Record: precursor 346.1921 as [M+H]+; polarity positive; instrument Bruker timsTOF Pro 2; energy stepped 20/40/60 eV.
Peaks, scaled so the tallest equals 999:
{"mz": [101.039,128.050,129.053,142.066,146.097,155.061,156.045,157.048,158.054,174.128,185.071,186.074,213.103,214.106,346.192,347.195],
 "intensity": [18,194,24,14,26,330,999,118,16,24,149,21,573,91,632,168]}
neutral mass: 345.1841
formula: C22H23N3O
smiles: O=C(NCCCN1CCc2ccccc2C1)c1cccc2cccnc12
